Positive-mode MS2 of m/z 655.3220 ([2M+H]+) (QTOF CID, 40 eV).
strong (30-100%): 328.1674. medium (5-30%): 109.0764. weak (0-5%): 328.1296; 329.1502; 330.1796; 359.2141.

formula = C18H21N3O3
smiles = Cn1cncc1C1CC(NC(=O)c2ccc3c(c2)COC3)CCO1
